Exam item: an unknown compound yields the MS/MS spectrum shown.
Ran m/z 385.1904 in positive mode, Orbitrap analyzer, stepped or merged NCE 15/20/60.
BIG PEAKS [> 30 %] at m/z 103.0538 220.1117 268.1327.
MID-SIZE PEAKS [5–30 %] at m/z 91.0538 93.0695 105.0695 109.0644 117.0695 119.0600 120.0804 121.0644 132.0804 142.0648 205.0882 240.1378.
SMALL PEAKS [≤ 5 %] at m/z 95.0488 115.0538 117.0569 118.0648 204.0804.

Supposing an [M+H]+ ion, M works out to 385.1904 - 1.0073 = 384.1831 Da.
Even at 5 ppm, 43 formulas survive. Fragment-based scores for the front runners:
C15H22F2N8O2 -0.7 ppm, 99%
C25H24N2O2 -1.7 ppm, 100%
C16H26FN6O2P -2.0 ppm, 100%
Fragment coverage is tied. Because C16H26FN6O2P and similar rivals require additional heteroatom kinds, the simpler C25H24N2O2 is chosen (-1.7 ppm; RDBE 15).
Assigned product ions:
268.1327 C17H18NO2+, loss of C8H7N
220.1117 C16H14N+, loss of C9H11NO2
132.0804 C9H10N+, loss of C16H15NO2
121.0644 C8H9O+, loss of C17H16N2O
103.0538 C8H7+, loss of C17H18N2O2
93.0695 C7H9+, loss of C18H16N2O2
91.0538 C7H7+, loss of C18H18N2O2; benzyl/tropylium
Which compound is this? N-[2-(1H-indol-3-yl)-2-phenylethyl]-2-(4-methylphenoxy)acetamide, C25H24N2O2, SMILES Cc1ccc(OCC(=O)NCC(c2ccccc2)c2c[nH]c3ccccc23)cc1.
